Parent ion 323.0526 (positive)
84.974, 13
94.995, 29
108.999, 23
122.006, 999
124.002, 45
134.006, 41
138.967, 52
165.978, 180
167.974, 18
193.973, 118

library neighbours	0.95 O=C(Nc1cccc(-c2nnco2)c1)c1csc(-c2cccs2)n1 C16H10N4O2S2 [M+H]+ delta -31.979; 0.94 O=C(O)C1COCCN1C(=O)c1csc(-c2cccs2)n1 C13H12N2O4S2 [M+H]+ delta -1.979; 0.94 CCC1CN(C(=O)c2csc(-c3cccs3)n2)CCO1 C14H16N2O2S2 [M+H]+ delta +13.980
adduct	[M+H]+
formula	C14H14N2O3S2
fragments	193.973 C8H4NOS2+, 165.978 C7H4NS2+
groups	carboxylic acid, amide, piperidine, thiophene, thiazole
smiles	c1csc(-c2nc(C(=O)N3CCC(C(=O)O)CC3)cs2)c1
instrument	Bruker timsTOF Pro 2
collision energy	60 eV
ccs	171.6
